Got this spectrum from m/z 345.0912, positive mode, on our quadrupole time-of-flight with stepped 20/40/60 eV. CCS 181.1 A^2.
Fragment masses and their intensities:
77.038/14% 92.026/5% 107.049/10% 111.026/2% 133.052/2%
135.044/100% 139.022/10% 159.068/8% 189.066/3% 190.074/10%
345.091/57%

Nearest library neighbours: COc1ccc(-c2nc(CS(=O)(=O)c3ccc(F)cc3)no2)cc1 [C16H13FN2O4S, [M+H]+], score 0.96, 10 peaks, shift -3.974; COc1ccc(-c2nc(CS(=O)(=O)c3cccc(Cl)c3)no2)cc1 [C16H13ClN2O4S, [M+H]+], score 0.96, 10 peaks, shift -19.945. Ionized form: [M+H]+. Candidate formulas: C17H16N2O4S (+2.5 ppm), C9H21ClN6O2S2 (-4.9 ppm), C18H9FN6O (+5.0 ppm); 103 CHNOPSFCl formulas within 10 ppm. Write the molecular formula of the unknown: C17H16N2O4S. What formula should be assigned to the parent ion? C17H17N2O4S+. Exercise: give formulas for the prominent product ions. 190.074 C10H10N2O2+, 107.049 C7H7O+, 77.038 C6H5+. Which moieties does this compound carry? sulfone; methoxy; benzene ring. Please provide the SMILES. COc1ccc(-c2nc(CS(=O)(=O)c3cccc(C)c3)no2)cc1.
